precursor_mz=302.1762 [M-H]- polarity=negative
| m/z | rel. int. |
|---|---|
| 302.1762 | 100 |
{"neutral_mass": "303.1834", "formula": "C18H25NO3", "rdbe": "7", "smiles": "CCCCC(=O)Nc1ccc(C(=O)OC2CCCCC2)cc1", "instrument": "Orbitrap ID-X", "collision_energy": "NCE 20"}
